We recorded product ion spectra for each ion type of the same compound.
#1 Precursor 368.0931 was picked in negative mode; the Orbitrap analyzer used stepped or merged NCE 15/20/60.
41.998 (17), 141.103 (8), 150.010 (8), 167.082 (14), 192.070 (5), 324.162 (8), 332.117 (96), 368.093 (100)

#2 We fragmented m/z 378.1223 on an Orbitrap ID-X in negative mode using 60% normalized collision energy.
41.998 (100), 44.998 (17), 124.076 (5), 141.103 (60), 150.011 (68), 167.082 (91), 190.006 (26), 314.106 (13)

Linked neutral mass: 333.1237 from 368.0931 as [M+Cl]-; 333.1241 from 378.1223 as [M+HCOO]-
1. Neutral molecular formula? C17H20ClN3O2
2. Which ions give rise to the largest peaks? from the [M+HCOO]- precursor, 190.006 C10H5ClNO-; 167.082 C8H11N2O2-; 150.011 C8H5ClN-; 141.103 C7H13N2O-; 41.998 CNO-
3. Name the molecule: 1-[2-(6-chloro-1H-indol-1-yl)acetamido]cyclohexane-1-carboxamide
4. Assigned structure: NC(=O)C1(NC(=O)Cn2ccc3ccc(Cl)cc32)CCCCC1
